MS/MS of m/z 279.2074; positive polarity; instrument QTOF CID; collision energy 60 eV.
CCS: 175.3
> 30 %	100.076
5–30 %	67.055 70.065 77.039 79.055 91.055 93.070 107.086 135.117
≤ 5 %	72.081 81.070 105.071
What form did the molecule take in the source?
[M+H]+
Composition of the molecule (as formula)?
C16H26N2O2
Proposed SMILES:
O=C(CN1CCOCC1)NC1C2CC3CC(C2)CC1C3
